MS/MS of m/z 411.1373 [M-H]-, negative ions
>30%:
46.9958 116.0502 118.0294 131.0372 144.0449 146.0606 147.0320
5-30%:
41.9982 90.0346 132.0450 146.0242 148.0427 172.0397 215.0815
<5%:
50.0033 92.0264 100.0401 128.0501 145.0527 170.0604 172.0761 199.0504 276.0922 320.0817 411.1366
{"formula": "C22H24N2O4S", "diagnostic_ions": "41.9982 = cyanate", "smiles": "c1(COc2ccc3c(ccn3CC(=O)NC(CCSC)C(=O)O)c2)ccccc1", "instrument": "Orbitrap ID-X, MSn scans merged into one pseudo-MS2", "collision_energy": "merged NCE 20/30/40/60"}
